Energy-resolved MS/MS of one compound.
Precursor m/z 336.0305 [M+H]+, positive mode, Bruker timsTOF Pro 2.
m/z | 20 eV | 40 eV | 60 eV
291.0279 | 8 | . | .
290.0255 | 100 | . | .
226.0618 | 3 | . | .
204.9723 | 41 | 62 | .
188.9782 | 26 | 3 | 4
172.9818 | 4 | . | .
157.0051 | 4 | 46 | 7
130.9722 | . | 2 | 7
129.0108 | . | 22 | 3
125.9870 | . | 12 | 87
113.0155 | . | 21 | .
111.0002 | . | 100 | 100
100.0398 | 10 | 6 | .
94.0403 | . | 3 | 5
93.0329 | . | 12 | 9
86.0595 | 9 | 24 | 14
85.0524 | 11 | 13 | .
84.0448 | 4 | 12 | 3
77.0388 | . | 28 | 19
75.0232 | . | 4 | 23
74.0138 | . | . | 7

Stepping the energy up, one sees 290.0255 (C11H13ClNO4S+) lose its lead to 111.0002 (C6H4Cl+).
Assign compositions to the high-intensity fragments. 290.0255 C11H13ClNO4S+, 204.9723 C7H6ClO3S+, 188.9782 C7H6ClO2S+, 129.0108 C6H6ClO+, 113.0155 C6H6Cl+, 111.0002 C6H4Cl+, 93.0329 C6H5O+, 86.0595 C4H8NO+
Neutral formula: C12H14ClNO6S
Assigned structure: COc1cc(Cl)ccc1S(=O)(=O)N1CCOCC1C(=O)O
